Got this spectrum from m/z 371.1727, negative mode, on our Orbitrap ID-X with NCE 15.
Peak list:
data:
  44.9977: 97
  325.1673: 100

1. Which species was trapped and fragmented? [M+HCOO]-
2. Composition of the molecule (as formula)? C18H22N4O2
3. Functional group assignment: amide, lactam, benzene ring, pyrazole
4. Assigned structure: CCc1nn(C)cc1C(=O)NC1CCC(=O)NC1c1ccccc1
5. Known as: rac-3-ethyl-1-methyl-N-[(2R,3S)-6-oxo-2-phenylpiperidin-3-yl]-1H-pyrazole-4-carboxamide
